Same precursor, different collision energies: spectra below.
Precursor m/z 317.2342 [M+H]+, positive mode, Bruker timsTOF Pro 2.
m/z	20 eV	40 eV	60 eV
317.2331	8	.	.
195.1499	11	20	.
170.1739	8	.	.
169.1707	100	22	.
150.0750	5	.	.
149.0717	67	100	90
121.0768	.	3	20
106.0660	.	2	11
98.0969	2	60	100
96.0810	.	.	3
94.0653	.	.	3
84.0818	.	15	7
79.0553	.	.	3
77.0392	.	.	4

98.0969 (C6H12N+) becomes the base peak at high energy, while 169.1707 (C10H21N2+) holds that role at low energy.
{"fragments": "195.1499 C11H19N2O+; 169.1707 C10H21N2+; 149.0717 C8H9N2O+; 121.0768 C7H9N2+; 106.0660 C7H8N+; 98.0969 C6H12N+; 84.0818 C5H10N+", "formula": "C18H28N4O", "name": "N-(2,6-dimethylpyridin-3-yl)-3-[(piperidin-1-yl)methyl]pyrrolidine-1-carboxamide", "smiles": "N1(CC2CCN(C(=O)Nc3ccc(C)nc3C)C2)CCCCC1"}
